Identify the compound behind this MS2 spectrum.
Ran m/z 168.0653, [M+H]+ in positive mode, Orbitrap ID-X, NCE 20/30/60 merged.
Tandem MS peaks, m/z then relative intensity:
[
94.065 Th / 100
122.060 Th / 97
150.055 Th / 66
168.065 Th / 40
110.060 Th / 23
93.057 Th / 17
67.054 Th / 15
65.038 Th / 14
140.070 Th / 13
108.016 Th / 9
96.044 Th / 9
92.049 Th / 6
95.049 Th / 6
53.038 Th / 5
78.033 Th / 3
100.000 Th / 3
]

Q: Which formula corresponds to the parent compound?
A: C8H9NO3
Q: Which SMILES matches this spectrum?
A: Cc1ccn(CC(=O)O)c(=O)c1
